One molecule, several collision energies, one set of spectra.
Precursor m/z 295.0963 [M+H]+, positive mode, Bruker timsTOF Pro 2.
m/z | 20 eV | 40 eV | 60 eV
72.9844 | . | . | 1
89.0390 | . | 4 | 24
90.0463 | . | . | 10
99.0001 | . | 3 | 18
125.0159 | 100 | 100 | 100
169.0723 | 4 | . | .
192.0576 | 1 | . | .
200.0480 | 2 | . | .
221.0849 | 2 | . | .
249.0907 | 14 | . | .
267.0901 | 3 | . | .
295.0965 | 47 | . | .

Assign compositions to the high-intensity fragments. 249.0907 C12H14ClN4+, 125.0159 C7H6Cl+, 89.0390 C7H5+. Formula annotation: C13H15ClN4O2. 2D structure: C(c1cn(C)nn1)N(CC(=O)O)Cc1ccc(Cl)cc1.
